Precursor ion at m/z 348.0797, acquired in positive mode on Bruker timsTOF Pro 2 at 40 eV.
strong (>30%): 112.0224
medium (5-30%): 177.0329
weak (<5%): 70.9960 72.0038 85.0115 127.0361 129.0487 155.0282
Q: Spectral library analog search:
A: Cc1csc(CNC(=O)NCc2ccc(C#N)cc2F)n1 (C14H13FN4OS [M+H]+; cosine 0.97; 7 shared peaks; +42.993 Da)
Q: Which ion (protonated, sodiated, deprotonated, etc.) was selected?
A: [M+H]+
Q: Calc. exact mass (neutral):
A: 347.0715
Q: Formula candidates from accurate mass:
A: C10H15FN7O2PS (-1.5 ppm), C14H13F4N3OS (+2.5 ppm), C13H18ClN3O4S (+5.1 ppm), C16H15Cl2N5 (+5.7 ppm), C14H10F5N3O2 (+8.9 ppm); 101 CHNOPSFCl formulas within 10 ppm
Q: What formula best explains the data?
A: C14H13F4N3OS
Q: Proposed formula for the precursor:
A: C14H14F4N3OS+
Q: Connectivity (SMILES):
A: Cc1csc(CNC(=O)NC(c2ccc(F)cc2)C(F)(F)F)n1
